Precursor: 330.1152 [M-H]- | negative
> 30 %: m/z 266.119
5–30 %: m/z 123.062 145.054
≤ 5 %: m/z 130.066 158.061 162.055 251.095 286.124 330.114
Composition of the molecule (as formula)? C18H18FNO4
Predicted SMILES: Fc1ccccc1C(C)C(=O)NCc1ccc(C(=O)O)c(OC)c1
Substance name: 4-{[2-(2-fluorophenyl)propanamido]methyl}-2-methoxybenzoic acid
MS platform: Bruker timsTOF Pro 2
CE: 20 eV
Collision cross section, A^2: 176.3
